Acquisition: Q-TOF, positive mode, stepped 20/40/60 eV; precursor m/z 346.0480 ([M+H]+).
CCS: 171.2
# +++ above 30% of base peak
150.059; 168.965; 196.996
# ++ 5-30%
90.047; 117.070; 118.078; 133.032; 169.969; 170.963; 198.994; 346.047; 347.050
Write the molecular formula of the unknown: C14H20BrNO2S. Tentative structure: C1CCS(=O)(=O)C1CNC(C)Cc1ccc(Br)cc1.
